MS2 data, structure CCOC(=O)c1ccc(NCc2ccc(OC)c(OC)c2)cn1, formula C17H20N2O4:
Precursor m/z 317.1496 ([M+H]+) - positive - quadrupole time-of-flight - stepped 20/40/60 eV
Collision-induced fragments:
90.0463|25 (C7H6+),
91.0543|32 (C7H7+),
106.0415|24 (C7H6O+),
107.0494|149 (C7H7O+),
135.0446|45 (C8H7O2+),
136.0517|23 (C8H8O2+),
151.0761|999 (C9H11O2+),
271.1083|306 (C15H15N2O3+),
317.1504|28 (C17H21N2O4+)
Ion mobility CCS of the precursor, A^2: 182.3
